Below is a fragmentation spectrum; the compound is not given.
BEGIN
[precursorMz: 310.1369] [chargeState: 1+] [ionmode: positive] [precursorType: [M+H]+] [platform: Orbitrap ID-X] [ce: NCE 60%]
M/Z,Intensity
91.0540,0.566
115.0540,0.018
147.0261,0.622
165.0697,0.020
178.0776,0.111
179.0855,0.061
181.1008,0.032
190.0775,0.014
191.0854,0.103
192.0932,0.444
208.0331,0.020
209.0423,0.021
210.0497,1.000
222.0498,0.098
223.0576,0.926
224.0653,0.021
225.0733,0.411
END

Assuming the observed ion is [M+H]+, M is 310.1369 - 1.0073 = 309.1296 Da.
Formula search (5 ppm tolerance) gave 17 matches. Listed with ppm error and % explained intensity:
C8H17F2N9S +0.2 ppm, 100%
C10H15N9O3 -0.5 ppm, 82%
C18H19N3S -1.1 ppm, 100%
C12H18F3N3O3 -1.3 ppm, 83%
C15H20FN3OS -4.8 ppm, 65%
Equal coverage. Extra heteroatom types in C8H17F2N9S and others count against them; C18H19N3S stands (-1.1 ppm, RDBE 11).
Given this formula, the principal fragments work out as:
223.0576 C15H11S+, loss of C3H9N3
210.0497 C14H10S+, loss of C4H10N3
192.0932 C15H12+, loss of C3H8N3S
147.0261 C9H7S+, loss of C9H13N3
91.0540 C7H7+, loss of C11H13N3S; benzyl/tropylium
The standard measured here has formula C18H19N3S and structure c1cccc2c1C(CNC1=NCCN1)c1ccccc1SC2.
